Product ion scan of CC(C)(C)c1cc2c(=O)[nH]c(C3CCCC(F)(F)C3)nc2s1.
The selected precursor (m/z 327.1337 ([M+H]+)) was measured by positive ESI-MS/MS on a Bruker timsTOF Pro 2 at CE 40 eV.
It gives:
s (over 30%): 235.091 [C12H15N2OS+], 259.090 [C14H15N2OS+], 287.122 [C16H19N2OS+], 307.128 [C16H20FN2OS+]. m (5 to 30%): 206.052, 221.075 [C11H13N2OS+], 231.060 [C12H11N2OS+], 232.066 [C12H12N2OS+], 244.067 [C13H12N2OS+], 247.090 [C13H15N2OS+], 272.098 [C15H16N2OS+], 289.119, 292.104 [C15H17FN2OS+], 309.128. w (up to 5%): 233.073 [C12H13N2OS+], 257.074 [C14H13N2OS+].
